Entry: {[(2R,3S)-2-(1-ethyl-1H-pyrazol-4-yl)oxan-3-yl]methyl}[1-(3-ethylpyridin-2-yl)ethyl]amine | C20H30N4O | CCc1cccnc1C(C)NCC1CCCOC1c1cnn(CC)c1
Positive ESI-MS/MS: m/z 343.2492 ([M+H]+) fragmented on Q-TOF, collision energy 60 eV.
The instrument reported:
188.071 6
160.076 3
134.097 100
132.081 3
118.065 45
117.058 4
106.065 5
91.054 2
CCS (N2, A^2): 187.1
